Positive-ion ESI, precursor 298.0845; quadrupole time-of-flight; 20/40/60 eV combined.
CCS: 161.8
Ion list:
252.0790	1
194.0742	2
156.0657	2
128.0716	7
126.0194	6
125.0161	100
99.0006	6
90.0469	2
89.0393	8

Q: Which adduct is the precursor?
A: [M+H]+
Q: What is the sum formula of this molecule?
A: C14H16ClNO4
Q: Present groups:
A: carboxylic acid, amide, benzene ring, aryl chloride
Q: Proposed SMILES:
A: O=C(COCc1ccccc1Cl)NC1(C(=O)O)CCC1
Q: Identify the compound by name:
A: 1-{2-[(2-chlorophenyl)methoxy]acetamido}cyclobutane-1-carboxylic acid
